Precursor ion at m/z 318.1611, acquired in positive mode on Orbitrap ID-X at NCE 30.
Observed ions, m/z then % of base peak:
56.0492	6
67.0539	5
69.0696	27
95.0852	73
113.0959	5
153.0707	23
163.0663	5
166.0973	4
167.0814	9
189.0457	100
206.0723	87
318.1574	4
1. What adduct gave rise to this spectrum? [M+H]+
2. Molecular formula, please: C17H20FN3O2
3. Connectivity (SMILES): CC1(C)CC(NC(=O)c2cnn(-c3ccccc3F)c2)CCO1
